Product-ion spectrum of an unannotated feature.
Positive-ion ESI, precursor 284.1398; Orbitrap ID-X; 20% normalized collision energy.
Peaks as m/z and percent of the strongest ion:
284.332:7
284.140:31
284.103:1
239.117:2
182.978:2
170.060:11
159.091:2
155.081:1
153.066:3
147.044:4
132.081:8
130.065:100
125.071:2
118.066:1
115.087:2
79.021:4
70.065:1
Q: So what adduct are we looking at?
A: [M+H]+
Q: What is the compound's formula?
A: C16H17N3O2
Q: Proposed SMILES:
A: O=C1NC(Cc2c[nH]c3ccccc23)C(=O)N2CCCC12
